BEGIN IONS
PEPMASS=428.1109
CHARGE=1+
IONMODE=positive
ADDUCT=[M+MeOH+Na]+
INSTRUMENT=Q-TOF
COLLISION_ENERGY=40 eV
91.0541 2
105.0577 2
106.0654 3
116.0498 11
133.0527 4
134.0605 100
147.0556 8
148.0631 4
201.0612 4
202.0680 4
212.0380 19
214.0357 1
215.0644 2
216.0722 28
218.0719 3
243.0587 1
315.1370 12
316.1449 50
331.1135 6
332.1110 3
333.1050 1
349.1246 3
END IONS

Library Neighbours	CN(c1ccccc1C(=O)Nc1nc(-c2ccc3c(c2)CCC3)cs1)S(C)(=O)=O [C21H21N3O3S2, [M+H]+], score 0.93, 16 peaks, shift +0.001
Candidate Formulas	C13H17F2N7S2 (-0.1 ppm), C17H18F3NO3S (-1.3 ppm), C15H17F6NOS (+5.3 ppm); 121 CHNOPSFCl formulas within 10 ppm
Formula	C17H18F3NO3S
Fragments	202.0680 C12H12NS+; 134.0605 C8H8NO+; 133.0527 C8H7NO+; 116.0498 C8H6N+
Smiles	CS(=O)C1(CNC(=O)C2=Cc3ccccc3OC2C(F)(F)F)CCC1
Name	N-[(1-methanesulfinylcyclobutyl)methyl]-2-(trifluoromethyl)-2H-chromene-3-carboxamide
